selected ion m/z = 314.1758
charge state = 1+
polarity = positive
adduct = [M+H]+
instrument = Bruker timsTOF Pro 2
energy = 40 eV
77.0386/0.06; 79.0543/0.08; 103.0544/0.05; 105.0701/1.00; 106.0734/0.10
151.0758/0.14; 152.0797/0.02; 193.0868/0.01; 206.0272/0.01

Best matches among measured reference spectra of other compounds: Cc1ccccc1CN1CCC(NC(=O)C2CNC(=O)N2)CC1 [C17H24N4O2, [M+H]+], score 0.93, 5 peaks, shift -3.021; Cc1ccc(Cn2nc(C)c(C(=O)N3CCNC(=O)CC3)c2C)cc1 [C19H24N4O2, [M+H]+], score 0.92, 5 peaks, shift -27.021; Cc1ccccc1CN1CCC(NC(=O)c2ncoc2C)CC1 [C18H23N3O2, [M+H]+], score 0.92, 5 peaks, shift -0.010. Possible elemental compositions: C12H23N7OS (+0.1 ppm), C19H23NO3 (+2.3 ppm), C17H25F2NS (+3.0 ppm), C11H28ClN5OS (-5.7 ppm); 26 CHNOPSFCl formulas within 10 ppm. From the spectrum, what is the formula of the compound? C19H23NO3. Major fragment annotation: 151.0758 C9H11O2+, 105.0701 C8H9+, 103.0544 C8H7+, 79.0543 C6H7+, 77.0386 C6H5+. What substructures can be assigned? amide; methoxy; benzene ring. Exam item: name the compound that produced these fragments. 3-(3,4-dimethoxyphenyl)-N-[(4-methylphenyl)methyl]propanamide. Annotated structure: COc1ccc(CCC(=O)NCc2ccc(C)cc2)cc1OC.
